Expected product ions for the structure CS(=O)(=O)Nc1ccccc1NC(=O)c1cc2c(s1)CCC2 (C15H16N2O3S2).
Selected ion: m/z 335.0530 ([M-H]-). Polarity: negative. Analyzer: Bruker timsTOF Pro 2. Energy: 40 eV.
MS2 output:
63.9638 = 0.145 / 78.9866 = 0.596 / 123.0276 = 0.352 / 133.0412 = 1.000 / 223.0869 = 0.041 / 257.0760 = 0.141
